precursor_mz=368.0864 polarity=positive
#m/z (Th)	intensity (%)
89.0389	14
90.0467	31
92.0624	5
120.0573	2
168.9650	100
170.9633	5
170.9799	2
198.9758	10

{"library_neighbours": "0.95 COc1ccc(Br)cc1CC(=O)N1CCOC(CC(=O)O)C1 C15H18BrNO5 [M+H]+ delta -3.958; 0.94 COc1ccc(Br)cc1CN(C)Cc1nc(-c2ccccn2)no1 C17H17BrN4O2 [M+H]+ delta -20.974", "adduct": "[M+H]+", "formula": "C17H22BrNO3", "smiles": "COc1ccc(Br)cc1CN1C(C(=O)O)CC2CCCCC21", "instrument": "Bruker timsTOF Pro 2", "collision_energy": "60 eV", "ccs": "172.9"}
